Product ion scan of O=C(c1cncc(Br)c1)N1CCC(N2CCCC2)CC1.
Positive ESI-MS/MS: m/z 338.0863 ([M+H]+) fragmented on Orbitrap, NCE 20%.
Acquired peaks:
**STRONG, over 30%** 338.0866 [C15H21BrN3O+]
**MEDIUM, 5 to 30%** 84.0808 [C5H10N+]; 153.1387 [C9H17N2+]; 183.9399 [C6H3BrNO+]; 267.0133 [C11H12BrN2O+]
**WEAK, up to 5%** 72.0807 [C4H10N+]; 110.0964 [C7H12N+]
